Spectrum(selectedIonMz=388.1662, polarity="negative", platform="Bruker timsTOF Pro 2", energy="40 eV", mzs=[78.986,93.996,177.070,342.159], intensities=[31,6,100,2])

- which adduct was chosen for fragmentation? [M+HCOO]-
- Mass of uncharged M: 343.1678
- Formula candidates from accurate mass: C14H25N5O3S (+0.5 ppm), C13H29NO7S (+4.4 ppm), C12H24F3N5OS (+7.7 ppm), C17H27FNO3P (-9.5 ppm); 41 CHNOPSFCl formulas within 10 ppm
- Provide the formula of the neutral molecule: C14H25N5O3S
- Assign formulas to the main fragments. 177.070 C6H13N2O2S-, 93.996 CH4NO2S-, 78.986 CH3O2S-
- Structure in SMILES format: Cc1c(C(C)NC(=O)NC2CCN(S(C)(=O)=O)CC2)cnn1C
